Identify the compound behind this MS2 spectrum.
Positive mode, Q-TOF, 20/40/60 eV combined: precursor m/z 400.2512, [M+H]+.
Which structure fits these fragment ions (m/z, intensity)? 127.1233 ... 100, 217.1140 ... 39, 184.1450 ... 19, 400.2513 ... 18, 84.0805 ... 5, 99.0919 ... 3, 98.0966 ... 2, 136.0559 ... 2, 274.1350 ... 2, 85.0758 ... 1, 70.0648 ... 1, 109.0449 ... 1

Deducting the [M+H]+ adduct from the precursor gives 400.2512 - 1.0073 = 399.2439 Da.
Against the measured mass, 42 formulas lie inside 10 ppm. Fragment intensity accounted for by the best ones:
C16H38ClN5O2S +1.1 ppm, 84%
C22H30FN5O +1.2 ppm, 95%
C17H33N7O2S +5.7 ppm, 94%
Fragment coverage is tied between C22H30FN5O and C17H33N7O2S; the assignment is C22H30FN5O (+1.2 ppm, RDBE 10).
Fragment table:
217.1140 C13H14FN2+, loss of C9H17N3O
184.1450 C9H18N3O+, loss of C13H13FN2
127.1233 C7H15N2+, loss of C15H16FN3O
84.0805 C5H10N+, loss of C17H21FN4O
Fragment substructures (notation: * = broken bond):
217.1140 *C(c1nccn1-c1ccc(F)cc1)C(*)(C)C
184.1450 *CN(*)C(=O)C(C)(C)N1CCNCC1
127.1233 *C(C)(C)N1CCNCC1
84.0805 *C1N(*)CC1(C)C
Spectrum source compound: CC1(C)CN(C(=O)C(C)(C)N2CCNCC2)C1c1nccn1-c1ccc(F)cc1, C22H30FN5O.
